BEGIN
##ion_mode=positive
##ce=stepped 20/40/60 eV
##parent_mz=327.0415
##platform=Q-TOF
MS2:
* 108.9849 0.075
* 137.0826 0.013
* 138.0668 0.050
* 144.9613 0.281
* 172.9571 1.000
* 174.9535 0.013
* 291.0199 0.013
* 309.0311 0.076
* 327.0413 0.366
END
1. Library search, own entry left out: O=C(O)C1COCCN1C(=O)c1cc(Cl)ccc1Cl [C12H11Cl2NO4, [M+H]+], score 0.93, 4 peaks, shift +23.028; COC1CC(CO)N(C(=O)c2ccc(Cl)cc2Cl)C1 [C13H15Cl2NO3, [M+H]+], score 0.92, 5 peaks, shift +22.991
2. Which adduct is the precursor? [M+H]+
3. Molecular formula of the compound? C13H12Cl2N4O2
4. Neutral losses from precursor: H2O (water) to 309.0311
5. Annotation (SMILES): O=C(NC1CCOC1c1ncn[nH]1)c1ccc(Cl)cc1Cl
